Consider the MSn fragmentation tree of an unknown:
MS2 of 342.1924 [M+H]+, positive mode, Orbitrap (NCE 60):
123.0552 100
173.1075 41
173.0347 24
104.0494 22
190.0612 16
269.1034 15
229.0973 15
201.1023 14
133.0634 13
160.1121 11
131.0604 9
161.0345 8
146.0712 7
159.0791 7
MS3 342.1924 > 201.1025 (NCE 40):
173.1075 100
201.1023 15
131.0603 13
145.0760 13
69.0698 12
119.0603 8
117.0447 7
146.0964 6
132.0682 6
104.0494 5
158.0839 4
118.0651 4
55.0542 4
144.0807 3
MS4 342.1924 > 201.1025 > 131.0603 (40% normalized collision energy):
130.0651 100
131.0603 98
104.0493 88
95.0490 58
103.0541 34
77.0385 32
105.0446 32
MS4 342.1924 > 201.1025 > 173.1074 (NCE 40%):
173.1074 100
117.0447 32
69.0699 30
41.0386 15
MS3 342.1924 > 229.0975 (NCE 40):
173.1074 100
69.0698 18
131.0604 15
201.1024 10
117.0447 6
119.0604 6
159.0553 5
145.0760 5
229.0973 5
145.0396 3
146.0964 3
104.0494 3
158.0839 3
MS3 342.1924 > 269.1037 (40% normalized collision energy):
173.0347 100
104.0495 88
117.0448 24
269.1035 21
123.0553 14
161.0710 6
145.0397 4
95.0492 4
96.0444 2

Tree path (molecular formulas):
C18H24N5O2+ -(C6H11N3O)-> C12H13N2O+ -(C4H6O)-> C8H7N2+
C18H24N5O2+ -(C6H11N3O)-> C12H13N2O+ -(CO)-> C11H13N2+
C18H24N5O2+ -(C5H11N3)-> C13H13N2O2+
C18H24N5O2+ -(C4H11N)-> C14H13N4O2+
Give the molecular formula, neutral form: C18H23N5O2. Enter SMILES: Cc1cc(C(=O)Nc2ccc(C(N)=O)c(N3CCCCC3)c2)n(C)n1.
